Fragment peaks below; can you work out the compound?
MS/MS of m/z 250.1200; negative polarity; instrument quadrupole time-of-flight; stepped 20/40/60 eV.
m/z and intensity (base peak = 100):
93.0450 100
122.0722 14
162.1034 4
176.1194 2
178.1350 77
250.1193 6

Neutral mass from [M-H]-: 250.1200 + 1.0073 = 251.1273 Da.
There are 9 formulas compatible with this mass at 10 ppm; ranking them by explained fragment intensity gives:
C12H17N3O3 +1.1 ppm, 100%
C10H22NO4P -5.4 ppm, 100%
C11H22ClNO3 -6.2 ppm, 98%
Coverage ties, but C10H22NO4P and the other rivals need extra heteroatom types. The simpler C12H17N3O3 is right (+1.1 ppm; RDBE 6).
Which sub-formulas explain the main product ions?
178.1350 C10H16N3-, loss of C2O3
162.1034 C9H12N3-, loss of C3H4O3
122.0722 C6H8N3-, loss of C6H8O3
93.0450 C5H5N2-, loss of C7H11NO3
Best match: CCC(C)N(CC(=O)O)C(=O)c1ccnc(C)n1 [C12H17N3O3]
